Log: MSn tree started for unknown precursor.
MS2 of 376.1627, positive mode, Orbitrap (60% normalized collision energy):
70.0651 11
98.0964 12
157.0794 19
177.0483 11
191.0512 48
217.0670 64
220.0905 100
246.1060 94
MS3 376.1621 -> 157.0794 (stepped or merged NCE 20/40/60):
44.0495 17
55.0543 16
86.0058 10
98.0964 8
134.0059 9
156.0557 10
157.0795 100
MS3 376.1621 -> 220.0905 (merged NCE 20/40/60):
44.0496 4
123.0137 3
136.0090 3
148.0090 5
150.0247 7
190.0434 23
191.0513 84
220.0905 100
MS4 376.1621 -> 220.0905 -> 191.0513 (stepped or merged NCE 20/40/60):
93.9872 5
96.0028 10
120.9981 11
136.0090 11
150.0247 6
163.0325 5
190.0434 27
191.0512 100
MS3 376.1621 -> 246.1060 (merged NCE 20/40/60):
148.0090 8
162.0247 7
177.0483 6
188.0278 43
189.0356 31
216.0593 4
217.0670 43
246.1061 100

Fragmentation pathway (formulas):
C18H26N5S2+ -(C11H13N3S)-> C7H13N2S+
C18H26N5S2+ -(C7H12N2S)-> C11H14N3S+ -(C2H5)-> C9H9N3S+
C18H26N5S2+ -(C5H10N2S)-> C13H16N3S+
Question: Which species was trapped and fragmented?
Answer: [M+H]+
Question: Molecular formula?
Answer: C18H25N5S2
Question: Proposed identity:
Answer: MI 2
Question: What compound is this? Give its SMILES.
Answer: C1(C)(C)CN=C(N2CCN(c3ncnc4sc(CCC)cc34)CC2)S1
